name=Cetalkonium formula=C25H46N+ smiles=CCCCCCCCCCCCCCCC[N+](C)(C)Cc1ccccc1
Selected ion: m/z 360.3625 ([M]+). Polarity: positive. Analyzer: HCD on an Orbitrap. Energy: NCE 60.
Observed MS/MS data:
big peaks: 58.0650 [C3H8N+] 91.0540 [C7H7+]
small peaks: 65.0384 268.3006 [C18H38N+]
